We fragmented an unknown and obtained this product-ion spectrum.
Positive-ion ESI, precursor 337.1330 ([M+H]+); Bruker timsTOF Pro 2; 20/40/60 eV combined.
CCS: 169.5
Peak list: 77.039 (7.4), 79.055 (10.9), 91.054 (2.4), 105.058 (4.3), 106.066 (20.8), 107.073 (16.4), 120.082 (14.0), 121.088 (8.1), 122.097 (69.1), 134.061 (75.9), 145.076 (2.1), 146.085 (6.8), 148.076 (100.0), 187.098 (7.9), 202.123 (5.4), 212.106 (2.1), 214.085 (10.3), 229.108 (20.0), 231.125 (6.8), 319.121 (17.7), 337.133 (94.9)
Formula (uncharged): C15H20N4O3S. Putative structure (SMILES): CN(C)c1ccc(C(=O)Nc2ccn(CCS(C)(=O)=O)n2)cc1.
